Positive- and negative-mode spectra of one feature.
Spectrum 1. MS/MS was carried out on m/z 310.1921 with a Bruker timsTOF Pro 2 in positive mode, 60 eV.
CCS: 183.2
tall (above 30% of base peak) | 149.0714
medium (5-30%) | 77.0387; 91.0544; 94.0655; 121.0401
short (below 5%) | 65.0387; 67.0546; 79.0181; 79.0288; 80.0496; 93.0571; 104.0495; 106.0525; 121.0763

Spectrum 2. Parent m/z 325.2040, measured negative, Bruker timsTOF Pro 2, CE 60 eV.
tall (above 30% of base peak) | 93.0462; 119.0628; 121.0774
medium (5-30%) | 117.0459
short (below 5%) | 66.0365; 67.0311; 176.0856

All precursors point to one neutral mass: 326.2114 from 310.1921 as [M+H-NH3]+, 326.2113 from 325.2040 as [M-H]-.
1. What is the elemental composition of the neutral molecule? C19H26N4O
2. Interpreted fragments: from the [M+H-NH3]+ precursor, 149.0714 C8H9N2O+; 121.0401 C6H5N2O+; 91.0544 C7H7+; 77.0387 C6H5+
3. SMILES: CC(C)c1ccc(C(N)CNC(=O)c2n[nH]c3c2CCCC3)cc1
